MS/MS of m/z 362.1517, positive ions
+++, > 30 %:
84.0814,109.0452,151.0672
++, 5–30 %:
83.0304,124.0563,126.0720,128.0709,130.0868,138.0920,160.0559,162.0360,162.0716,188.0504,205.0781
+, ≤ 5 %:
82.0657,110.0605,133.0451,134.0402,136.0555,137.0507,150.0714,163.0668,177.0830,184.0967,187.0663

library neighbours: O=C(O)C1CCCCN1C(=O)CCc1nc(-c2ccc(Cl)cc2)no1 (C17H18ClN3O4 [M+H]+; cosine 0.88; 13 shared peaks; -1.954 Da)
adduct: [M+H]+
formula: C18H20FN3O4
fragments: 205.0781 C11H10FN2O+; 188.0504 C11H7FNO+; 162.0360 C9H5FNO+; 151.0672 C8H8FN2+; 130.0868 C6H12NO2+; 128.0709 C6H10NO2+; 109.0452 C7H6F+; 84.0814 C5H10N+
diagnostic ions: 109.0452 = fluorobenzyl, 84.0814 = tetrahydropyridinium (piperidine type)
smiles: Cc1ccc(-c2noc(CCC(=O)N3CCCCC3C(=O)O)n2)cc1F
name: 1-{3-[3-(3-fluoro-4-methylphenyl)-1,2,4-oxadiazol-5-yl]propanoyl}piperidine-2-carboxylic acid
instrument: Bruker timsTOF Pro 2
collision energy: 60 eV
ccs: 185.4
